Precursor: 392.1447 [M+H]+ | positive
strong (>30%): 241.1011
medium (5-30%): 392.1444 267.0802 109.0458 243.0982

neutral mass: 391.1366
formula: C19H22FN3O3S
precursor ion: C19H23FN3O3S+
fragments: 267.0802 C12H15N2O3S+; 109.0458 C7H6F+
diagnostic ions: 109.0458 = fluorobenzyl
groups: sulfonamide, urea, benzene ring, aryl fluoride
smiles: O=C(NCc1ccc(F)cc1)N1CCCN(S(=O)(=O)c2ccccc2)CC1
instrument: Bruker timsTOF Pro 2
collision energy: 20 eV
ccs: 186.2
